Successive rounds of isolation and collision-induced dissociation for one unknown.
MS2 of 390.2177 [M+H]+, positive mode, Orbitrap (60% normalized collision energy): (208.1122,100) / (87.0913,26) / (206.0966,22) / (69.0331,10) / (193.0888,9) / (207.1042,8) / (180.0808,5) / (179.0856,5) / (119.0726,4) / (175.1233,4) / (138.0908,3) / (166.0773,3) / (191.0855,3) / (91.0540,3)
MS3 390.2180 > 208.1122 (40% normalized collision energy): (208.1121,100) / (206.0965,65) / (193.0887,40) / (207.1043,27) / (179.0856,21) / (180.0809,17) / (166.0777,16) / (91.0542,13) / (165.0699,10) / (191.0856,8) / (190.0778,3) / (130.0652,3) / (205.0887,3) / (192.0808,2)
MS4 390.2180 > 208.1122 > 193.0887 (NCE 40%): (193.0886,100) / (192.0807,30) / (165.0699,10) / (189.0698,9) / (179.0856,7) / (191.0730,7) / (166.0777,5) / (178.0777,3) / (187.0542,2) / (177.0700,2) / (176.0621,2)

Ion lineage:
C24H28N3O2+ -(C9H14N2O2)-> C15H14N+ -(CH3)-> C14H11N+
FORMULA	C24H27N3O2
SMILES	O=C(C1CC1)N1CCN(C(=O)C(c2ccccc2)N2CCc3ccccc32)CC1
